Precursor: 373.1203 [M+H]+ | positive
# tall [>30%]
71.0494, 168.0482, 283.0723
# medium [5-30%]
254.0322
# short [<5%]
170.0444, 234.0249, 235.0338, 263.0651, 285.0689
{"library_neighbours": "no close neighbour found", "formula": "C17H19F3N2O2S", "precursor_ion": "C17H20F3N2O2S+", "groups": "aniline nitrogen; benzene ring; thiazole; trifluoromethyl", "smiles": "CCOc1ccc(C(F)(F)F)cc1NCc1csc(C2CCCO2)n1", "instrument": "Bruker timsTOF Pro 2", "collision_energy": "40 eV", "ccs": "179.3"}
